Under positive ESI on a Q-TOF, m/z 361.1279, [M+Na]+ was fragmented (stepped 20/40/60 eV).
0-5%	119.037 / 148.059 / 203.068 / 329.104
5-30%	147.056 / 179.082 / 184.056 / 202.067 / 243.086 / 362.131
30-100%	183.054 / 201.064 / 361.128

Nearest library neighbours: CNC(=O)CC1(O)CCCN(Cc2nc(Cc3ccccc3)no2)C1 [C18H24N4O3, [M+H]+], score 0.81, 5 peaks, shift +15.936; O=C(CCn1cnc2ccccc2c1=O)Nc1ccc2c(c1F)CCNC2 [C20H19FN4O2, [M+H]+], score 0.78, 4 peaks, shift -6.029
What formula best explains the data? C18H18N4O3
Major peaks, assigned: 243.086 C10H12N4NaO2+, 201.064 C9H10N2NaO2+, 183.054 C9H8N2NaO+, 179.082 C9H11N2O2+, 147.056 C8H7N2O+
What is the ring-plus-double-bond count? 12
SMILES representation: COC(=O)Nc1cccc(NCc2noc(Cc3ccccc3)n2)c1
What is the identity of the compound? methyl N-(3-{[(5-benzyl-1,2,4-oxadiazol-3-yl)methyl]amino}phenyl)carbamate
